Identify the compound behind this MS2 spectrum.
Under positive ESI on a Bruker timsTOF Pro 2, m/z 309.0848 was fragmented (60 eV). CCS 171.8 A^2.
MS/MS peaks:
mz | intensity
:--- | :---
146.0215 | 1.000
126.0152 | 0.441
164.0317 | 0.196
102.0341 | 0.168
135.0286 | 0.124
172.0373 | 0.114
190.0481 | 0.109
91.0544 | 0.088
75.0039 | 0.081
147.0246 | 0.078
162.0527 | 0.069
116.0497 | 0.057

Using [M+H]+, the arithmetic 309.0848 - 1.0073 gives 308.0775 Da for M.
Filtering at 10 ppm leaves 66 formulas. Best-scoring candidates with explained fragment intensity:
C15H11F3N2O2 +0.8 ppm, 100%
C8H11F3N8S -1.4 ppm, 100%
C13H8N8O2 +1.6 ppm, 97%
C8H8F4N8O +5.9 ppm, 100%
Fragments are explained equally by C15H11F3N2O2 and C8H11F3N8S; identified formula C15H11F3N2O2 (+0.8 ppm, RDBE 10).
Interpreting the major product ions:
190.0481 C8H7F3NO+, loss of C7H5NO
172.0373 C8H5F3N+, loss of C7H7NO2
164.0317 C6H5F3NO+, loss of C9H7NO
162.0527 C7H7F3N+, loss of C8H5NO2
146.0215 C6H3F3N+, loss of C9H9NO2
135.0286 C5H4F3N+, loss of C10H8NO2
126.0152 C6H2F2N+, loss of C9H10FNO2
102.0341 C7H4N+, loss of C8H8F3NO2
91.0544 C7H7+, loss of C8H5F3N2O2
Observed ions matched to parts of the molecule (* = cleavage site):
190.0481 *CCn1cc(C(F)(F)F)ccc1=O
164.0317 *n1cc(C(F)(F)F)ccc1=O
102.0341 *c1ccc(C#N)cc1
All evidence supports C15H11F3N2O2 with the connectivity N#Cc1ccc(OCCn2cc(C(F)(F)F)ccc2=O)cc1.
